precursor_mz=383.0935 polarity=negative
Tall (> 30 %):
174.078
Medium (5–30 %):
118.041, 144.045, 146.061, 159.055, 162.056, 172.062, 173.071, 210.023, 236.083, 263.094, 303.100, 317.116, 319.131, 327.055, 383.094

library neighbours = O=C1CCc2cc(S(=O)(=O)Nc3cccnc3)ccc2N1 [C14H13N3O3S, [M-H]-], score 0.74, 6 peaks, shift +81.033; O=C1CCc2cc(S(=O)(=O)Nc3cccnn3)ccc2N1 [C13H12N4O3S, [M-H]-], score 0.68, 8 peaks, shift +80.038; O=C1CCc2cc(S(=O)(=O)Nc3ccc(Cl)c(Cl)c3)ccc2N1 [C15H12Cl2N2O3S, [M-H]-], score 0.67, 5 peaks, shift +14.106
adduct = [M-H]-
formula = C17H16N6O3S
groups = lactam; sulfonamide; benzene ring; pyridine
smiles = c12ccc(S(=O)(=O)Nc3cncc(-c4nncn4C)c3)cc1CCC(=O)N2
name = N-[5-(4-methyl-4H-1,2,4-triazol-3-yl)pyridin-3-yl]-2-oxo-1,2,3,4-tetrahydroquinoline-6-sulfonamide
instrument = Orbitrap ID-X
collision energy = NCE 60%
